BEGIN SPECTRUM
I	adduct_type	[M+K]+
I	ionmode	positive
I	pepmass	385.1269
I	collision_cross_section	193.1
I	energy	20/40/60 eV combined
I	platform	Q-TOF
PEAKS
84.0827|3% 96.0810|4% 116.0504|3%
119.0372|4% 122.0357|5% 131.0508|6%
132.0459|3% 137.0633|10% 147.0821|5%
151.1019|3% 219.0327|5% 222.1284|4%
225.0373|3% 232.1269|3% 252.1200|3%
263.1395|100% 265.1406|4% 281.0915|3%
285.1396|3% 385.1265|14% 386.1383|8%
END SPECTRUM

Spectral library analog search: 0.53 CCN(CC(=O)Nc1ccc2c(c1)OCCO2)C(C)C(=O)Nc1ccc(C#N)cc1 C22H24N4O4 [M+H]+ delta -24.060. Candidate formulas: C15H24F2N4OS (-0.4 ppm), C17H22N4O4 (-1.0 ppm), C15H27N2O5P (-5.8 ppm); 54 CHNOPSFCl formulas within 10 ppm. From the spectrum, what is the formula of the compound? C17H22N4O4. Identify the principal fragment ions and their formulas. 263.1395 C14H19N2O3+; 151.1019 C9H13NO+; 132.0459 C8H6NO+; 122.0357 C5H4N3O+; 116.0504 C8H6N+; 96.0810 C6H10N+; 84.0827 C5H10N+. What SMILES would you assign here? COc1ccccc1OCC(=O)N1CCN(Cc2noc(C)n2)CC1.
